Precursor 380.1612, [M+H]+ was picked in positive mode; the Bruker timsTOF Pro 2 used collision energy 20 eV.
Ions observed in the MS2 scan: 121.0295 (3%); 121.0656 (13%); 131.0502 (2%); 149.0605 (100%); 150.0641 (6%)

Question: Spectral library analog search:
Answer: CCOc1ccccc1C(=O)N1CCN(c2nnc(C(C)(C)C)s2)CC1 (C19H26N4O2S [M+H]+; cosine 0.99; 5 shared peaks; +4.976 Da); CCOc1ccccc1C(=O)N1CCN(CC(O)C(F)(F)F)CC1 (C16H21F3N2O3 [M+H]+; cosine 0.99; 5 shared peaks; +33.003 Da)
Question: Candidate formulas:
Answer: C21H21N3O4 (+1.9 ppm), C15H30N3O2PS2 (+5.8 ppm), C10H23F2N5O8 (+6.5 ppm), C12H20F3N9S (+6.5 ppm), C9H18F5N9O2 (+9.4 ppm); 93 CHNOPSFCl formulas within 10 ppm
Question: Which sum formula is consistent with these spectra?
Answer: C21H21N3O4
Question: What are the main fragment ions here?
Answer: 149.0605 C9H9O2+, 121.0656 C8H9O+
Question: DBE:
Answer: 13
Question: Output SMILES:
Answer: CCOc1ccccc1C(=O)N1CCOCC1c1nc(-c2ccccc2)no1
Question: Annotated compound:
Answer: 4-(2-ethoxybenzoyl)-3-(3-phenyl-1,2,4-oxadiazol-5-yl)morpholine
